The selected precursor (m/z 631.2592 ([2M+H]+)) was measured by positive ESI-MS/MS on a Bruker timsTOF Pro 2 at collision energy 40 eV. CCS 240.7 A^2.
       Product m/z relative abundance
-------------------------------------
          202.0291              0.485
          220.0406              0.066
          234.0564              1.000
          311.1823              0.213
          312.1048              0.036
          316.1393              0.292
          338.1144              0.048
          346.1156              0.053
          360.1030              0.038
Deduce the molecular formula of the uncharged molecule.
C13H21N3O4S
State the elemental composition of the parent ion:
C26H43N6O8S2+
Hydrogen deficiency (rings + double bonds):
5
